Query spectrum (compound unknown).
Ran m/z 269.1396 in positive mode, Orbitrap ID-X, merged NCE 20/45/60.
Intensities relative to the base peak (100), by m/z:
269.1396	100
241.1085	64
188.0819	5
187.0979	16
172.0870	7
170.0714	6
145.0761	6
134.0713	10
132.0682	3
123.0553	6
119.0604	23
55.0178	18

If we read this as [M+H]+, the neutral should be 269.1396 - 1.0073 = 268.1323 Da.
Candidates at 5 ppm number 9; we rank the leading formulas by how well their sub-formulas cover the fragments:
C15H16N4O -0.3 ppm, 100%
C7H18ClFN8 -1.4 ppm, 47%
C12H17FN4O2 -4.6 ppm, 40%
C11H21FO6 +0.4 ppm, 39%
C15H24S2 +1.4 ppm, 39%
Since C15H16N4O explains more fragment intensity than any rival, it was chosen (-0.3 ppm, RDBE 10).
Major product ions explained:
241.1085 C13H13N4O+, loss of ethylene (C2H4)
187.0979 C10H11N4+, loss of C5H6O
145.0761 C9H9N2+, loss of C6H8N2O
132.0682 C8H8N2+, loss of C7H9N2O
123.0553 C6H7N2O+, loss of C9H10N2
119.0604 C7H7N2+, loss of C8H10N2O
Cleavage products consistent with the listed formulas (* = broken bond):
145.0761 *CCn1cnc2ccccc21
132.0682 *Cn1cnc2ccccc21
123.0553 *c1noc(C2CCC2)n1
119.0604 *n1cnc2ccccc21
Output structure c1ccc2c(c1)ncn2CCc1noc(C2CCC2)n1, formula C15H16N4O.
